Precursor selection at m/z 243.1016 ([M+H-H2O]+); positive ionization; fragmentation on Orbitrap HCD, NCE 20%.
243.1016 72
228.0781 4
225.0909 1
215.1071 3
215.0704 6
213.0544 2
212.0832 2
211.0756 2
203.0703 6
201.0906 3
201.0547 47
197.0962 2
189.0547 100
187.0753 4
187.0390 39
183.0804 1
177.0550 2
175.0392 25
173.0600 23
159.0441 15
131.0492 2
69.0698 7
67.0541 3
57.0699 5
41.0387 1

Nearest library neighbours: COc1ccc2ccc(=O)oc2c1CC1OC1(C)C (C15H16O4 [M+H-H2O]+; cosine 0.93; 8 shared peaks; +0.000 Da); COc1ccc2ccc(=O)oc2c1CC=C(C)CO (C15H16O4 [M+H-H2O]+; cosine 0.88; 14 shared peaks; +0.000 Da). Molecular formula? C15H16O4. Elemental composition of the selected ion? C15H15O3+. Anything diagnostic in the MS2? 57.0699 = butyl cation. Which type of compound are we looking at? Phenylpropanoids and polyketides / Coumarins and derivatives. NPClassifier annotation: Shikimates and Phenylpropanoids / Coumarins / Simple coumarins. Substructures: alcohol, methoxy, benzene ring. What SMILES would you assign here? C=C(C)C(O)Cc1c(OC)ccc2ccc(=O)oc12. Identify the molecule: Auraptenol. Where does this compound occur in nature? Murraya paniculata, Cnidium monnieri, Murraya exotica.
